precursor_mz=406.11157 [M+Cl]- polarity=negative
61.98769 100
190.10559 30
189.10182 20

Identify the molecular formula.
C18H21N5O2S
Label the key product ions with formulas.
189.10182 C9H11N5-
SMILES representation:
CCOc1nccn2c(CNC(=O)C3(c4cccs4)CCCC3)nnc12
MS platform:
Orbitrap ID-X
Energy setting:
20% (normalized)
